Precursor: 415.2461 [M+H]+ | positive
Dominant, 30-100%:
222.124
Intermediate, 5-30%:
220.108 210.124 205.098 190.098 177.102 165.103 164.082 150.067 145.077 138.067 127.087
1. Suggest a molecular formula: C21H30N6O3
2. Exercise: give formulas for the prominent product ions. 222.124 C11H16N3O2+; 210.124 C10H16N3O2+; 205.098 C11H13N2O2+; 177.102 C10H13N2O+; 127.087 C6H11N2O+
3. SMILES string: COCCn1cc(C2C(CNC(=O)c3cnnc(C)c3)CC(=O)N2C(C)(C)C)cn1
4. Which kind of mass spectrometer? Bruker timsTOF Pro 2
5. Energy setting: 40 eV
6. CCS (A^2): 204.3
